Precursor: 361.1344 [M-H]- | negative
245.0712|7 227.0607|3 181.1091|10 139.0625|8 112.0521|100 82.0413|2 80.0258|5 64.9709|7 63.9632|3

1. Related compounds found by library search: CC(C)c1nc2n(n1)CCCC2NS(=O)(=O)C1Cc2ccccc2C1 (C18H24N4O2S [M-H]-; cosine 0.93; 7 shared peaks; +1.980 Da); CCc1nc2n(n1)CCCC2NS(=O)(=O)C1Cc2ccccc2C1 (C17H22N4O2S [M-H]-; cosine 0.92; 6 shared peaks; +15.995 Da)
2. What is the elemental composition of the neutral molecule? C17H22N4O3S
3. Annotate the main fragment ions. 245.0712 C8H13N4O3S-, 227.0607 C8H11N4O2S-, 181.1091 C8H13N4O-, 139.0625 C5H7N4O-, 112.0521 C4H6N3O-, 80.0258 C3H2N3-, 64.9709 HO2S-, 63.9632 O2S-
4. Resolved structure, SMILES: COCc1nc2n(n1)CCCC2NS(=O)(=O)C1Cc2ccccc2C1
5. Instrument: Bruker timsTOF Pro 2
6. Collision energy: 40 eV
7. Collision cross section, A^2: 186.2
